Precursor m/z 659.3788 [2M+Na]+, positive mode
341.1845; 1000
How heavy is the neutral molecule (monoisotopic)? 318.1943
Provide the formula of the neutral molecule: C18H26N2O3
MS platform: Bruker timsTOF Pro 2
CE: 40 eV
Collision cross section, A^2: 273.7
